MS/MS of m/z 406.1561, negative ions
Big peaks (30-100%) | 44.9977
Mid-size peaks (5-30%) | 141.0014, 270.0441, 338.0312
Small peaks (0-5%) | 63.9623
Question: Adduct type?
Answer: [M+HCOO]-
Question: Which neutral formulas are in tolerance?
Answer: C9H25ClFN9OS (+1.0 ppm), C14H30ClFNO4P (-1.7 ppm), C17H23N5O2S (+1.8 ppm), C15H25FN3O4P (+3.4 ppm), C11H25F2N5O4S (-4.5 ppm); 30 CHNOPSFCl formulas within 5 ppm
Question: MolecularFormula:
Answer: C17H23N5O2S
Question: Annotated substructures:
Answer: amide; piperidine
Question: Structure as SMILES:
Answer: O=C(CC1CCN(c2nnc(-c3ccon3)s2)CC1)NC1CCCC1
Question: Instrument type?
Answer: Orbitrap ID-X, MSn scans merged into one pseudo-MS2
Question: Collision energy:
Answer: NCE 15/20/40/60 merged
